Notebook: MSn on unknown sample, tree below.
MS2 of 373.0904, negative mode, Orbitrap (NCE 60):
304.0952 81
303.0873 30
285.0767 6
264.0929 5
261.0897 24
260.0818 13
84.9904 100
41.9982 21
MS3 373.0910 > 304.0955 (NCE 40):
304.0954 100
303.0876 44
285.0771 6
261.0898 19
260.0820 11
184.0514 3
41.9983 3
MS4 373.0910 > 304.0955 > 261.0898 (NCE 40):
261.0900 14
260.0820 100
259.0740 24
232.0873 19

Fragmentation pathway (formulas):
C18H12F3N4O2- -(CF3)-> C17H12N4O2- -(CHNO)-> C16H11N3O-
Adduct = [M-H]-
Formula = C18H13F3N4O2
Smiles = NC(=O)c1cccc(-c2cc(Nc3ccc(OC(F)(F)F)cc3)ncn2)c1
Name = GNF-2
